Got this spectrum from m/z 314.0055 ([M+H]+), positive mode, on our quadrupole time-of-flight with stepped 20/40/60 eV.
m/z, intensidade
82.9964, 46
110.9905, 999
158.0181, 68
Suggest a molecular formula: C13H9ClFNO3S. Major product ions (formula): 158.0181 C7H6ClFN+, 110.9905 C5H3OS+. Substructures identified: carboxylic acid; amide; benzene ring; thiophene; aryl fluoride; aryl chloride. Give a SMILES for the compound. O=C(NC(C(=O)O)c1ccc(Cl)c(F)c1)c1cccs1.
